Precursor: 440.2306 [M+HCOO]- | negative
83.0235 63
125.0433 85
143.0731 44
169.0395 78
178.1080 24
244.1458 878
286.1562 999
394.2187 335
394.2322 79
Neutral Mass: 395.2321
Candidate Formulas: C13H31FN9O2P (+0.4 ppm), C22H29N5O2 (+0.7 ppm), C14H34ClN9S (-5.7 ppm), C16H34ClN5O4 (+6.2 ppm), C14H30FN7O5 (+8.0 ppm); 36 CHNOPSFCl formulas within 10 ppm
Formula: C22H29N5O2
Fragments: 286.1562 C16H20N3O2-; 244.1458 C14H18N3O-
Smiles: CC(=O)NC1CN(C(=O)C2(c3ccc(N(C)C)cc3)CC2)CC1c1nccn1C
Instrument: Bruker timsTOF Pro 2
Collision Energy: 40 eV
Ccs: 208.0
